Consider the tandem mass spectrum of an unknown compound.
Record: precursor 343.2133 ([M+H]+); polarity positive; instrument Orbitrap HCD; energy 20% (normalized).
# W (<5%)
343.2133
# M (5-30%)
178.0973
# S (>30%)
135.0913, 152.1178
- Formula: C19H26N4O2
- Structure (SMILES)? CCCCOc1ccc(NC(=O)NCc2cc(C3CC3)n(C)n2)cc1
